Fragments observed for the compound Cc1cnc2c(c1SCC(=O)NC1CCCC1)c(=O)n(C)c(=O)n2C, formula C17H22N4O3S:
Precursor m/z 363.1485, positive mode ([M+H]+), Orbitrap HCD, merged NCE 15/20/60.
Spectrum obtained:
152.0165 <4> 154.0322 <12> 165.0482 <6> 179.0277 <12> 193.0433 <16> 204.0771 <15> 211.0539 <6> 236.0491 <64> 250.0647 <100> 277.0756 <8> 278.0597 <83> 363.1483 <92>
